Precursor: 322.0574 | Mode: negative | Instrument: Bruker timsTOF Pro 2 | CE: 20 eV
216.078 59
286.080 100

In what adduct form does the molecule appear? [M+Cl]-. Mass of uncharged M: 287.0882. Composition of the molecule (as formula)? C12H12F3N3O2. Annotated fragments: 286.080 C12H11F3N3O2-; 216.078 C11H10N3O2-. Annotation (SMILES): Cc1c(C(=O)NCC(O)C(F)(F)F)ccc2cncn12.
